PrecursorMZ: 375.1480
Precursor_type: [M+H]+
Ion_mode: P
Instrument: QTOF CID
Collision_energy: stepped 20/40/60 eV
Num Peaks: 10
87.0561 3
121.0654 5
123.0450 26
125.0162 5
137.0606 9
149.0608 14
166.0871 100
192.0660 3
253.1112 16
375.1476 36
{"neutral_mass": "374.1397", "formula": "C20H23ClN2O3", "diagnostic_ions": "125.0162 = chlorobenzyl", "smiles": "CC(C)(CNC(=O)N1CCOc2cc(O)ccc2C1)c1cccc(Cl)c1"}
